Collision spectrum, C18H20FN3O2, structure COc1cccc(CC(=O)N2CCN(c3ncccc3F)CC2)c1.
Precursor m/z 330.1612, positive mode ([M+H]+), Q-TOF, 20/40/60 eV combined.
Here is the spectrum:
strong (>30%): 121.065 [C8H9O+] 139.067 [C7H8FN2+] 182.109 [C9H13FN3+] 330.162 [C18H21FN3O2+]
medium (5-30%): 91.055 [C7H7+] 96.025 [C5H3FN+] 112.056 113.052 [C5H6FN2+]
weak (<5%): 77.039 [C6H5+] 78.047 119.061 [C7H7N2+] 137.051 [C7H6FN2+]
